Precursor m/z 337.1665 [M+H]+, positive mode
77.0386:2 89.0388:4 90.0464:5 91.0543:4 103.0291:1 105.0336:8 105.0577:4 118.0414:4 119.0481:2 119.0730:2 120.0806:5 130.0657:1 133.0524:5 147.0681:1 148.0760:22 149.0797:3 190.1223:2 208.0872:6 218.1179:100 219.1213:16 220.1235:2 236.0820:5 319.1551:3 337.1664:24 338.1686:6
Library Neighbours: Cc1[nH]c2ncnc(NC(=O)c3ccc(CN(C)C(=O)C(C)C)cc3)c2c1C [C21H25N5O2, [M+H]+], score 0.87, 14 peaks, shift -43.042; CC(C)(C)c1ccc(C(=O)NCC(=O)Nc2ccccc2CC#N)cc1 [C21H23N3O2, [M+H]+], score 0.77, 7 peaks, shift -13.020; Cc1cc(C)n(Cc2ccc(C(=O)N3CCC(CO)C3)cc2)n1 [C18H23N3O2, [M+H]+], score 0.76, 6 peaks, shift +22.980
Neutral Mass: 336.1586
Formula: C19H20N4O2
Fragments: 218.1179 C13H16NO2+, 208.0872 C13H10N3+, 148.0760 C9H10NO+, 105.0336 C7H5O+, 90.0464 C7H6+
Smiles: CC(C)C(=O)N(C)Cc1ccc(C(=O)Nc2ccc(C#N)cn2)cc1
Instrument: Bruker timsTOF Pro 2
Collision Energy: stepped 20/40/60 eV
Ccs: 195.9
